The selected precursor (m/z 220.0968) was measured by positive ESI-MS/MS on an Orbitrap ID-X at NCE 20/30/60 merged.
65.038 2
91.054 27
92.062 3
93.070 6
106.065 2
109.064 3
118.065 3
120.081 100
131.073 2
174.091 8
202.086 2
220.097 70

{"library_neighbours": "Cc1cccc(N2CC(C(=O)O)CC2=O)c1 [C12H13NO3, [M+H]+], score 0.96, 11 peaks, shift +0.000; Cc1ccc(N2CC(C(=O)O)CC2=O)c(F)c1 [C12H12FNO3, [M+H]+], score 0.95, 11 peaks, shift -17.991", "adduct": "[M+H]+", "candidate_formulas": "C12H13NO3 (-0.1 ppm), C10H15F2NS (+0.9 ppm), C7H14ClN5O (+3.8 ppm); 4 CHNOPSFCl formulas within 5 ppm", "formula": "C12H13NO3", "fragments": "174.091 C11H12NO+, 120.081 C8H10N+, 93.070 C7H9+, 92.062 C7H8+, 91.054 C7H7+", "smiles": "Cc1ccccc1N1CC(C(=O)O)CC1=O"}
